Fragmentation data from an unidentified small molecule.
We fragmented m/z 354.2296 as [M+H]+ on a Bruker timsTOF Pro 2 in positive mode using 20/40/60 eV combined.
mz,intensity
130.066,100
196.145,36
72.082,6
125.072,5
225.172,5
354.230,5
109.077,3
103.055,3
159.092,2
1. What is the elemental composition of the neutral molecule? C20H27N5O
2. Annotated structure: CCN1CCOC(CNCc2cccc3[nH]ccc23)C1c1cnn(C)c1
